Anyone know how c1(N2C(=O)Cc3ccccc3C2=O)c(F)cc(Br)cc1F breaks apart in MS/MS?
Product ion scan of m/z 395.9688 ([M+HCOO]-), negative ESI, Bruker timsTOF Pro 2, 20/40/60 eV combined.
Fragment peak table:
>30%: m/z 78.9191 [Br-]	335.9464 [C14H5BrF2NO2-]	375.9623
5-30%: m/z 113.9997	190.9300 [C6H2BrF2-]	213.9319	289.9619 [C13H6BrFNO-]	333.9541	345.9536	347.9645	367.9710
<5%: m/z 345.9421
